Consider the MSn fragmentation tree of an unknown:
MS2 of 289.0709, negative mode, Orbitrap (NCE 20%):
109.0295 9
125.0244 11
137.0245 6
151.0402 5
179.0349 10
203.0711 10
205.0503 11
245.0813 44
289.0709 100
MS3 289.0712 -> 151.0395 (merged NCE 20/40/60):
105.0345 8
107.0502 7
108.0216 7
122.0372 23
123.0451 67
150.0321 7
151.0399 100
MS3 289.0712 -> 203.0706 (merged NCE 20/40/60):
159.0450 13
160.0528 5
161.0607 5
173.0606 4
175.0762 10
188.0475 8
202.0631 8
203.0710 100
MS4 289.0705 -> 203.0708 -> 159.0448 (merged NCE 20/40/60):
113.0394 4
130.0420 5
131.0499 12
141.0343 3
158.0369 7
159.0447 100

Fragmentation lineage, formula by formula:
C15H13O6- -(C7H6O3)-> C8H7O3-
C15H13O6- -(C3H2O3)-> C12H11O3- -(C2H4O)-> C10H7O2-
- Which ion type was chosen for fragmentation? [M-H]-
- Which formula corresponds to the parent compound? C15H14O6
- Which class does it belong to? Flavonoids / Flavans
- Connectivity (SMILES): Oc1cc(O)c2c(c1)OC(c1ccc(O)c(O)c1)C(O)C2
